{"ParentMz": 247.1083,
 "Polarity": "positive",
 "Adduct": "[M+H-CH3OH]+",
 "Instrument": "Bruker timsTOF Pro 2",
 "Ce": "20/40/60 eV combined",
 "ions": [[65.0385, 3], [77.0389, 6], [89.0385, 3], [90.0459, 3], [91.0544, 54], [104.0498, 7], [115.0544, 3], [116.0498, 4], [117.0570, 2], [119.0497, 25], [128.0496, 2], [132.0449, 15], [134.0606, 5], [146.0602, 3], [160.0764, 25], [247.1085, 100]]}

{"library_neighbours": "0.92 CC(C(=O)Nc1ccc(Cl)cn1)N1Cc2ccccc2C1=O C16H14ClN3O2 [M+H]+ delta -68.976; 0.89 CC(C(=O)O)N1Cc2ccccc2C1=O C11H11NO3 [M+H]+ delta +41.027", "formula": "C14H18N2O4", "fragments": "160.0764 C10H10NO+; 119.0497 C8H7O+; 91.0544 C7H7+", "diagnostic_ions": "91.0544 = benzyl/tropylium; 77.0389 = phenyl", "rdbe": "7", "smiles": "COCc1ccccc1C(=O)N1CCOC(C(N)=O)C1"}
